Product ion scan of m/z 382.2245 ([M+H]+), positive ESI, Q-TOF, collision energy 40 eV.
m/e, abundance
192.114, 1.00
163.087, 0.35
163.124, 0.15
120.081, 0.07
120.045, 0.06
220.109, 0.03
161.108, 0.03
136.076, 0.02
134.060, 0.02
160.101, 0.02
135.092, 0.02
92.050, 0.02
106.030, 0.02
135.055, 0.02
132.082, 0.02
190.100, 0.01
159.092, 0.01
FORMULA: C21H27N5O2
PRECURSOR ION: C21H28N5O2+
SMILES: CN(C)Cc1ccc(C(=O)NCC(=O)N2CCN(c3ccccc3)CC2)cn1
